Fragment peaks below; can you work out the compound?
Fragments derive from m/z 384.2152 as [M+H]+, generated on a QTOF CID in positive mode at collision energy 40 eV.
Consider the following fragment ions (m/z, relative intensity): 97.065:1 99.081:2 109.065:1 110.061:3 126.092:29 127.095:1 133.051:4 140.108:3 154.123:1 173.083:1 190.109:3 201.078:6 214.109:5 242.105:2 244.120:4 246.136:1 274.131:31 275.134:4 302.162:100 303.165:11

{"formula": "C19H25N7O2", "smiles": "COC1(c2nc(-c3cnccn3)no2)CCN(CCCn2ccnc2C)CC1"}
